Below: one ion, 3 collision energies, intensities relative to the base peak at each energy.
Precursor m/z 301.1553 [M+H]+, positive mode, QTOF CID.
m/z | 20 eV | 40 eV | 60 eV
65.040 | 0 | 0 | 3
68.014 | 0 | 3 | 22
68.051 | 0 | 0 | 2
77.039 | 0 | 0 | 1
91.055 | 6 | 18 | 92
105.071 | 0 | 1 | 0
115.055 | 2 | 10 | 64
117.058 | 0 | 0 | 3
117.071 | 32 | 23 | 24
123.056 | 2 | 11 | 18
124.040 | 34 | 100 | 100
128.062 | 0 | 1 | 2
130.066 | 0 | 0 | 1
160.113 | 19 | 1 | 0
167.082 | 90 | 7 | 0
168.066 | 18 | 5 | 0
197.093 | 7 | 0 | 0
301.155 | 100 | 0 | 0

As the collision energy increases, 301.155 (C17H21N2O3+) gives way to 124.040 (C6H6NO2+) as the dominant ion.
1. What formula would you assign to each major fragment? 168.066 C8H10NO3+, 167.082 C8H11N2O2+, 160.113 C11H14N+, 124.040 C6H6NO2+, 123.056 C6H7N2O+, 117.071 C9H9+, 115.055 C9H7+, 91.055 C7H7+
2. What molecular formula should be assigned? C17H20N2O3
3. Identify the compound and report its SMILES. CCc1ocnc1C(=O)N1CCOC(Cc2ccccc2)C1
4. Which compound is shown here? 2-benzyl-4-(5-ethyl-1,3-oxazole-4-carbonyl)morpholine
